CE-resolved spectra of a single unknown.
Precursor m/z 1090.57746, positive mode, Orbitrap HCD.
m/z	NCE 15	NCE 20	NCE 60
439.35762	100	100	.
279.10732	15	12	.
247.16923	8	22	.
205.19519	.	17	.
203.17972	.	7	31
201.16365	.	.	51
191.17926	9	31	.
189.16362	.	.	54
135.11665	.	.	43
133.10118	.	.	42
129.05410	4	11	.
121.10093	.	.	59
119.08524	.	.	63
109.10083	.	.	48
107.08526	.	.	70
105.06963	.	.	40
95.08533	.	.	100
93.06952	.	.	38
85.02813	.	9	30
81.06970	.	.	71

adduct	[M+NH4]+
formula	C53H84O22
smiles	CC1OC(OC2C(O)COC(OC3C(OC4CCC5(C)C(CCC6(C)C5CC=C5C7CC(C)(C)CCC7(C(=O)OC7OC(CO)C(O)C(O)C7O)CCC56C)C4(C)C)OC(C(=O)O)C(O)C3O)C2O)C(O)C(O)C1O
